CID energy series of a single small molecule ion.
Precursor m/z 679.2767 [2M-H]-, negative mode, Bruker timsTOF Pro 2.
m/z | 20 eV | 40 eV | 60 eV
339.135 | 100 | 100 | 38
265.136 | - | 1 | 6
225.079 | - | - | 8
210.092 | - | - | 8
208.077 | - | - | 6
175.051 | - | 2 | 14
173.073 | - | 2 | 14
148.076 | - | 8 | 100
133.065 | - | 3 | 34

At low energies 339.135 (C19H19N2O4-) dominates the spectrum; 148.076 (C9H10NO-) does so at high energies.
Question: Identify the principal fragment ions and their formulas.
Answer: 339.135 C19H19N2O4-; 175.051 C9H7N2O2-; 173.073 C10H9N2O-; 148.076 C9H10NO-; 133.065 C9H9O-
Question: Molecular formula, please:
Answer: C19H20N2O4
Question: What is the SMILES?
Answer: Cc1cc(C(=O)O)cc(C(=O)N(C)C2CCOC2c2cccnc2)c1
